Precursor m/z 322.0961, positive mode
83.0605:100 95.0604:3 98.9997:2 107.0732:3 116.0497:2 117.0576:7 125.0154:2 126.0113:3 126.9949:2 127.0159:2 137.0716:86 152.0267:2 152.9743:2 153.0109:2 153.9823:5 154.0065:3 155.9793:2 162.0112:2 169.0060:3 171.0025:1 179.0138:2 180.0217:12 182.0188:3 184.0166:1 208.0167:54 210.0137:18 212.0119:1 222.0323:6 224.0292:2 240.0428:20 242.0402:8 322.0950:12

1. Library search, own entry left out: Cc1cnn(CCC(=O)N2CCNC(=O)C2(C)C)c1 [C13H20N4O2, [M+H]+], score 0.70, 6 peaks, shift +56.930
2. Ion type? [M+H]+
3. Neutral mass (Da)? 321.0880
4. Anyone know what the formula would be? C15H16ClN3O3
5. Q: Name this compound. methyl 3-chloro-5-[3-(4-methyl-1H-pyrazol-1-yl)propanamido]benzoate
6. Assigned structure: COC(=O)c1cc(Cl)cc(NC(=O)CCn2cc(C)cn2)c1
7. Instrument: Bruker timsTOF Pro 2
8. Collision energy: stepped 20/40/60 eV
9. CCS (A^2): 181.8
